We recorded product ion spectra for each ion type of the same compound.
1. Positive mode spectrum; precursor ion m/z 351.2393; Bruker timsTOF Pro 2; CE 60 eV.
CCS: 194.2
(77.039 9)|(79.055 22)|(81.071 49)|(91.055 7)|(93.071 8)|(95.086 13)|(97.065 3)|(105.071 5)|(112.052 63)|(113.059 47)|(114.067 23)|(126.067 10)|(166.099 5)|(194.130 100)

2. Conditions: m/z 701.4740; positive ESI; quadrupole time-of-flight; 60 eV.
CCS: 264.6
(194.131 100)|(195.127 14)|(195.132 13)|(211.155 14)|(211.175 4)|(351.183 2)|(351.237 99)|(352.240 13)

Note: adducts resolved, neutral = 350.2320 from 351.2393 as [M+H]+; 350.2334 from 701.4740 as [2M+H]+.
Molecular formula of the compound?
C18H30N4O3
Peak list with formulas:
from the [M+H]+ precursor, 194.130 C10H16N3O+; 114.067 C4H8N3O+; 113.059 C6H9O2+; 112.052 C4H6N3O+; 81.071 C6H9+
Best-matching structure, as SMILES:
Cn1c(CC2CCCCC2NC(=O)CCC2CCOCC2)n[nH]c1=O
